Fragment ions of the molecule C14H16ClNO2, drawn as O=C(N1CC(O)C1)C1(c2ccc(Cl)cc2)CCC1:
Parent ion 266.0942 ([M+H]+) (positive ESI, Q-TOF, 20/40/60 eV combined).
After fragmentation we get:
115.055   63 "C9H7+"
116.062   62 "C9H8+"
125.015   54 "C7H6Cl+"
137.016   50 "C8H6Cl+"
151.031   94 "C9H8Cl+"
238.063   47 "C12H13ClNO2+"
266.095   100 "C14H17ClNO2+"
